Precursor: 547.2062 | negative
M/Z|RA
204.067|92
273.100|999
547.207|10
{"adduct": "[2M-H]-", "formula": "C13H14N4O3", "rdbe": "9", "groups": "carboxylic acid, amide, benzene ring", "name": "3-{[3-(1H-1,2,3-triazol-1-yl)propanamido]methyl}benzoic acid", "smiles": "O=C(CCn1ccnn1)NCc1cccc(C(=O)O)c1", "instrument": "Bruker timsTOF Pro 2", "collision_energy": "20 eV", "ccs": "227.1"}
